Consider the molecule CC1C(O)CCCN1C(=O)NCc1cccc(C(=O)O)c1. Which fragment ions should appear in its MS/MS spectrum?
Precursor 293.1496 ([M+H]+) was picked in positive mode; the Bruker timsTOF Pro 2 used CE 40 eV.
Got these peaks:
peak_mz = 160.039 135.044 116.108 99.081 98.097 96.081 81.070 70.066
norm. int. = 2.3 17.4 7.1 2.7 100.0 2.0 3.6 8.4
Collision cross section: 163.2
